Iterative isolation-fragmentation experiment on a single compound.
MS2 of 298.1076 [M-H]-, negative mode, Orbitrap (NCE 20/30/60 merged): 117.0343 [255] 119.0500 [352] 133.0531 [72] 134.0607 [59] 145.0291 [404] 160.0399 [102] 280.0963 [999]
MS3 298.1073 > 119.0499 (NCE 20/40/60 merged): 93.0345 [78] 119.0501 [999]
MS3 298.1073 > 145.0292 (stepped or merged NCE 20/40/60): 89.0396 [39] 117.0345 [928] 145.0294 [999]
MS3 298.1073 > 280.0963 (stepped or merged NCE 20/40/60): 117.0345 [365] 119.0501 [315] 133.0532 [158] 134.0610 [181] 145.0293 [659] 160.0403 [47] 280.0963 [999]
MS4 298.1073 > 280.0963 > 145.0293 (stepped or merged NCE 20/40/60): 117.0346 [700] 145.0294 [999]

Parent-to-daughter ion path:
C17H16NO4- -(C9H9NO3)-> C8H7O-
C17H16NO4- -(C8H11NO2)-> C9H5O2-
C17H16NO4- -(H2O)-> C17H14NO3- -(C8H9NO)-> C9H5O2-
FORMULA	C17H17NO4
CLASS	Hydroxycinnamic acids and derivatives
NAME	N-trans-p-Coumaroyloctopamine
SMILES	O=C(C=Cc1ccc(O)cc1)NCC(O)c1ccc(O)cc1
